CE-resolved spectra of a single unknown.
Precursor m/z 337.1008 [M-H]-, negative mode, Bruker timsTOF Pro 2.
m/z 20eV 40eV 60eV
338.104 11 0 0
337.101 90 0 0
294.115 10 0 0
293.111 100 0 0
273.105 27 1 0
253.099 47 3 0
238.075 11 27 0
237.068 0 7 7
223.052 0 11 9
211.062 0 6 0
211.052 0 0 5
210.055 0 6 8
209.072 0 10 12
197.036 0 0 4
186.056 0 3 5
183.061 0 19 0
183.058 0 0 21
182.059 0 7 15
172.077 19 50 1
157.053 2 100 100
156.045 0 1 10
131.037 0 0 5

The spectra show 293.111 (C15H15F2N2O2-) as the strongest signal at low energy, with 157.053 (C10H7NO-) taking its place at high energy.
Note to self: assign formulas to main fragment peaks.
293.111 C15H15F2N2O2-; 253.099 C15H13N2O2-; 238.075 C14H10N2O2-; 223.052 C13H7N2O2-; 209.072 C13H9N2O-; 182.059 C12H8NO-; 172.077 C11H10NO-; 157.053 C10H7NO-
Formula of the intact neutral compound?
C16H16F2N2O4
Structure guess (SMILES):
COc1ccc2cc(C(=O)NC(CC(F)F)C(=O)O)c(C)nc2c1
